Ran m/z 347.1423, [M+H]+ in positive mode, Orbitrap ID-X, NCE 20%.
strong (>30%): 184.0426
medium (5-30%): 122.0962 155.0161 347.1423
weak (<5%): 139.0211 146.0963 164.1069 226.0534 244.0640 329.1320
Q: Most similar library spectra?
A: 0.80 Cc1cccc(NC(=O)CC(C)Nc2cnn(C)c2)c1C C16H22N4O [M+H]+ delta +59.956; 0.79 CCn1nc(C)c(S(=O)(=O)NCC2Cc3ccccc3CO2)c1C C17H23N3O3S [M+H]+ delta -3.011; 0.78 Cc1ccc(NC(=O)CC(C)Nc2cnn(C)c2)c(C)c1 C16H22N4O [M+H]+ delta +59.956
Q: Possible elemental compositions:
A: C18H22N2O3S (-0.3 ppm), C26H18O (-2.1 ppm), C19H15FN6 (+2.3 ppm); 40 CHNOPSFCl formulas within 5 ppm
Q: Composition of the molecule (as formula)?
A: C18H22N2O3S
Q: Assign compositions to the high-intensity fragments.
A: 184.0426 C8H10NO2S+; 155.0161 C7H7O2S+; 122.0962 C8H12N+
Q: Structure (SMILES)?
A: c1(S(=O)(=O)NCCC(=O)Nc2c(C)cccc2C)ccc(C)cc1
